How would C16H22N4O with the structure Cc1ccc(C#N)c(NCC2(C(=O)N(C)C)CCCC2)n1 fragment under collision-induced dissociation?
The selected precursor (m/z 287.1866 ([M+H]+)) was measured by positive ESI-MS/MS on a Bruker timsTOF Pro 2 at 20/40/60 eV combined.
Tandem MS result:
81.071   4 [C6H9+];
90.035   9 [C6H4N+];
92.051   6 [C6H6N+];
117.046   14 [C7H5N2+];
119.061   12 [C7H7N2+];
134.072   18 [C7H8N3+];
146.072   100 [C8H8N3+];
214.135   27 [C13H16N3+];
242.130   64 [C14H16N3O+];
287.188   6 [C16H23N4O+]
CCS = 169.0
